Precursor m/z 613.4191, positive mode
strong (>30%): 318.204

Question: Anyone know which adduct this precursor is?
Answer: [2M+Na]+
Question: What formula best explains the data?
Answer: C17H29NO3
Question: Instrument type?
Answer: Bruker timsTOF Pro 2
Question: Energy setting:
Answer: 20 eV
Question: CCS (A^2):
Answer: 254.1
